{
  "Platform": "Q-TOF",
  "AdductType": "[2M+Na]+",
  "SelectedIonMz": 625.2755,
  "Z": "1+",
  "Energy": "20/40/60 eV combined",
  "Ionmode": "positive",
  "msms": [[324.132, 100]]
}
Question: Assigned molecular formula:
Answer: C16H19N3O3
Question: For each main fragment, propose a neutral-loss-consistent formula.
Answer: 324.132 C16H19N3NaO3+
